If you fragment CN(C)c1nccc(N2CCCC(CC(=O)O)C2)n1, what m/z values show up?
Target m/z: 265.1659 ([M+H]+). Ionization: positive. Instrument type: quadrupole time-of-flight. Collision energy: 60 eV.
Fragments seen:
122.072 <100>
151.099 <41>
95.061 <36>
108.056 <31>
163.098 <15>
81.045 <15>
177.115 <15>
191.130 <10>
80.037 <10>
107.048 <10>
205.144 <9>
149.083 <7>
109.064 <7>
165.115 <7>
175.099 <6>
